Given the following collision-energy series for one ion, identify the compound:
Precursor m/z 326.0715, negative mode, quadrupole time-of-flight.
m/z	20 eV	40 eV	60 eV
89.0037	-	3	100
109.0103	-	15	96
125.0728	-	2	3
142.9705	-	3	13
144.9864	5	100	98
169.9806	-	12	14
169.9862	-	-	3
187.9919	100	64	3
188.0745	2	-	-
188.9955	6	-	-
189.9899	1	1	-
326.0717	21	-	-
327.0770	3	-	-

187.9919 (C7H4ClFNO2-) dominates at low energy and 89.0037 (C6HO-) at high energy.
ADDUCT: [M-H]-
FRAGMENTS: 187.9919 C7H4ClFNO2-, 144.9864 C6H3ClFO-, 142.9705 C6HClFO-, 109.0103 C6H2FO-, 89.0037 C6HO-
FORMULA: C14H15ClFN3O3
SMILES: CC(C)c1noc(CCNC(=O)c2cc(F)cc(Cl)c2O)n1
